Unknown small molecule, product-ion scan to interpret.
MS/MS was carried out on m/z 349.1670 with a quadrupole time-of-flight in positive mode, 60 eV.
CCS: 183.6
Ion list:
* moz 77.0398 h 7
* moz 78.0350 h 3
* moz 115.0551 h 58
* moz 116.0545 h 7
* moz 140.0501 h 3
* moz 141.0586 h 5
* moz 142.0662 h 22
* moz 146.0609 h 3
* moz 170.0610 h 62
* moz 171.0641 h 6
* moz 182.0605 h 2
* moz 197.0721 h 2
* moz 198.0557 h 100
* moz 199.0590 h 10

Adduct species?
[M+H]+
Neutral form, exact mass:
348.1586
Calculated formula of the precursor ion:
C20H21N4O2+
Annotate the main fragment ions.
198.0557 C12H8NO2+; 170.0610 C11H8NO+; 142.0662 C10H8N+
Peak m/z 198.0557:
C12H8NO2+
Going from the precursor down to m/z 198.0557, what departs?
C8H13N3
Any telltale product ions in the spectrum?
77.0398 = phenyl
What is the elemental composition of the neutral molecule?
C20H20N4O2
From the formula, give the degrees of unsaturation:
13
Moieties:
amide; benzene ring; pyridine; pyrrolidine; pyrazole
Top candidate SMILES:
c1cccc(Oc2ncccc2C(=O)N2CCCC2Cn2cccn2)c1
Record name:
2-phenoxy-3-{2-[(1H-pyrazol-1-yl)methyl]pyrrolidine-1-carbonyl}pyridine
